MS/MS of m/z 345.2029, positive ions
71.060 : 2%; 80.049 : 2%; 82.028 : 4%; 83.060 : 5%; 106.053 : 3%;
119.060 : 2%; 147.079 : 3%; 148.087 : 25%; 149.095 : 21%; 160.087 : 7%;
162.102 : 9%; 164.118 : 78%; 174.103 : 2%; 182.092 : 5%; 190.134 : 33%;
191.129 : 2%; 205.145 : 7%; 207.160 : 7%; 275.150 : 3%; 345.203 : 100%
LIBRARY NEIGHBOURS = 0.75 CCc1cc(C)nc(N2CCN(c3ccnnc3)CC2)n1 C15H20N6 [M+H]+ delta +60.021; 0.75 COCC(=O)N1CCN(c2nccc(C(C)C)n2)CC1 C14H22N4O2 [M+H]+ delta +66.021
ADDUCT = [M+H]+
FORMULA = C17H24N6O2
SMILES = CCc1c(C)ncnc1N1CCN(c2cc(=O)n(C)c(=O)n2C)CC1
INSTRUMENT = Orbitrap ID-X, MSn scans merged into one pseudo-MS2
COLLISION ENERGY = merged NCE 20/40/45/60
